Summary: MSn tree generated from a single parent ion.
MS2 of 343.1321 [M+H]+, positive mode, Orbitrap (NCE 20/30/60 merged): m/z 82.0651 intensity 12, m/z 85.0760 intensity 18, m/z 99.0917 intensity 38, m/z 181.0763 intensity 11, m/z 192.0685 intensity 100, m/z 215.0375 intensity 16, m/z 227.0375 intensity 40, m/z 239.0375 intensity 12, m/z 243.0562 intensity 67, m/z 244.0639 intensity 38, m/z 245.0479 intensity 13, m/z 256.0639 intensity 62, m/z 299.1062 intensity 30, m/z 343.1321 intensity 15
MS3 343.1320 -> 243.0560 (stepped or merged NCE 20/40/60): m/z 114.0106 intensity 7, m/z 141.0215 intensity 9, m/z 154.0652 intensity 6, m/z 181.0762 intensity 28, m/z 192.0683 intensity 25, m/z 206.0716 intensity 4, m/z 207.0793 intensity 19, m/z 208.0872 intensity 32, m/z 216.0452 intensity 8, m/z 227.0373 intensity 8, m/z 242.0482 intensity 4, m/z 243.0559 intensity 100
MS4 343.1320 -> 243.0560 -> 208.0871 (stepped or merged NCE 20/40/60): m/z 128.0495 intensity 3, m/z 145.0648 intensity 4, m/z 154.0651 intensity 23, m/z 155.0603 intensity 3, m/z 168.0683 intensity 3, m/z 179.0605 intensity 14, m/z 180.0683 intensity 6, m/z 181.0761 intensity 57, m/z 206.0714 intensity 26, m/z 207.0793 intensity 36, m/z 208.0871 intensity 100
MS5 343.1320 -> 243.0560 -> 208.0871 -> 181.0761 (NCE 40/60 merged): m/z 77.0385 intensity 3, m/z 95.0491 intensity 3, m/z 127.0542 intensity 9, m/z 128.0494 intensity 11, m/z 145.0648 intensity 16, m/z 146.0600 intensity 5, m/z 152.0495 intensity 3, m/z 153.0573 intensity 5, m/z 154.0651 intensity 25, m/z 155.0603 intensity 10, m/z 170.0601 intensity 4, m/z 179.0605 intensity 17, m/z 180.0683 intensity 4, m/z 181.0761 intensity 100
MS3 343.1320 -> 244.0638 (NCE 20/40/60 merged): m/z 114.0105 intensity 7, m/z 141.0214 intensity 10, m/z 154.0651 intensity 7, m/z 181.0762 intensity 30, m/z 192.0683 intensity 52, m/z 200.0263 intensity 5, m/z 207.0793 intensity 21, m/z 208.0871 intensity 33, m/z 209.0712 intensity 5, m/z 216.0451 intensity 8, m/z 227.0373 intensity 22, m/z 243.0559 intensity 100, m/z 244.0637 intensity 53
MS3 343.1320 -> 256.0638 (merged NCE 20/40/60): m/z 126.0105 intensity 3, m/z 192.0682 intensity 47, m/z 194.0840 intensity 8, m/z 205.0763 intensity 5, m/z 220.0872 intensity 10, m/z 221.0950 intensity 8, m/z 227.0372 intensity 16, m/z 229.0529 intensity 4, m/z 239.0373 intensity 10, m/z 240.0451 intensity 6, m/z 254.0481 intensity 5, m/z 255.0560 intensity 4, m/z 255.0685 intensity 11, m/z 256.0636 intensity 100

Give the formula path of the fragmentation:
C18H20ClN4O+ -(C5H9NO)-> C13H11ClN3+
C18H20ClN4O+ -(C4H9NO)-> C14H11ClN3+
- Suggest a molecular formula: C18H19ClN4O
- Which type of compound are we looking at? Dibenzodiazepines
- SMILES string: C1C[N+](C)([O-])CCN1C1=Nc2cc(Cl)ccc2Nc2ccccc21
- Give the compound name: Clozapine N-oxide
